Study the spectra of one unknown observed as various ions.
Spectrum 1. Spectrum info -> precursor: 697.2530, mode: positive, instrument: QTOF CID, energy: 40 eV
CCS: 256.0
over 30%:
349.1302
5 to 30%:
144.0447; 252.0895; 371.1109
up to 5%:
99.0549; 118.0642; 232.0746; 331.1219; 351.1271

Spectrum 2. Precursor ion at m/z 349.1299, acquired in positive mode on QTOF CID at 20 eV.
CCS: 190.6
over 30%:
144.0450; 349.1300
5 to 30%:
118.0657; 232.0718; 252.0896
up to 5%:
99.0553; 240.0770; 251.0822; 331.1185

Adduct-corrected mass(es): 348.1229 from 697.2530 as [2M+H]+, 348.1226 from 349.1299 as [M+H]+.
FORMULA	C19H16N4O3
FRAGMENTS	from the [M+H]+ precursor, 252.0896 C15H12N2O2+; 232.0718 C11H10N3O3+; 144.0450 C9H6NO+; 118.0657 C8H8N+
SMILES	Cc1nnc(COc2ccc(NC(=O)c3ccc4cc[nH]c4c3)cc2)o1
